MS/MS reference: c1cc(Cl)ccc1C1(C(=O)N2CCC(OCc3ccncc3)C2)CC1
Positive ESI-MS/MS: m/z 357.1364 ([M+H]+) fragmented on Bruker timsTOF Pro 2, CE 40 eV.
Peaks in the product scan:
30-100%:
115.0553 [C9H7+],116.0627 [C9H8+],151.0317 [C9H8Cl+]
5-30%:
92.0504 [C6H6N+],220.0896 [C13H15ClN+],329.1424 [C19H22ClN2O+]
0-5%:
109.0528,110.0605 [C6H8NO+],125.0160 [C7H6Cl+],208.0533 [C11H11ClNO+]
Ion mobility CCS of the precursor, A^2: 177.8
